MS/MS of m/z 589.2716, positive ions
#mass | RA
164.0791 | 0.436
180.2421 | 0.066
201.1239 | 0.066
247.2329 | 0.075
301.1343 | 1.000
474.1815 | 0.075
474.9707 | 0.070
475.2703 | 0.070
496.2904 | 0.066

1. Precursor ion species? [2M+Na]+
2. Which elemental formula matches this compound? C14H21NO5
3. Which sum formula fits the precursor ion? C28H42N2NaO10+
4. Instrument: Bruker timsTOF Pro 2
5. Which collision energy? stepped 20/40/60 eV
6. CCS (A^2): 235.6
